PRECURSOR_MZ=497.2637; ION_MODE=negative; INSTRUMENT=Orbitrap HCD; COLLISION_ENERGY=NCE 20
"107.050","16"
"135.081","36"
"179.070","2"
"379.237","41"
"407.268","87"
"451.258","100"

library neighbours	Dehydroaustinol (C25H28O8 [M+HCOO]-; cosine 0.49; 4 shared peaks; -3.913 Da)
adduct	[M+HCOO]-
formula	C27H36N2O4
neutral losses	CH2O2 (formic acid from the adduct) to 451.258
np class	Terpenoids; Diterpenoids
smiles	CCOc1cc(CC(=O)NC(CC(C)C)c2ccccc2N2CCCCC2)ccc1C(=O)O
name	Repaglinide
